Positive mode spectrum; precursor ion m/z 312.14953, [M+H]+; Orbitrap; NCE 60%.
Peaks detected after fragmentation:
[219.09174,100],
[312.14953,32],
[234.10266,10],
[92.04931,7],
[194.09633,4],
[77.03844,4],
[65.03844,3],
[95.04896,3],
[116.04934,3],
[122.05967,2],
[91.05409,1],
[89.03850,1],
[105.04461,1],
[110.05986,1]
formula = C21H17N3
smiles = Cc1ccc2nc(-c3ccccc3)nc(-c3ccc(N)cc3)c2c1
